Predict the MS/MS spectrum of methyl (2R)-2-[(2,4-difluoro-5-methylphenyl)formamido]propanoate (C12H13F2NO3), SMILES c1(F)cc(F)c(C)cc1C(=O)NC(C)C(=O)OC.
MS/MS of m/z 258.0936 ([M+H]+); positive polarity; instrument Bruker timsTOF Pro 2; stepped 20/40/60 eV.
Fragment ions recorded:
mz|rel. int.
101.0208|102
107.0300|73
127.0364|311
155.0312|999
198.0732|101
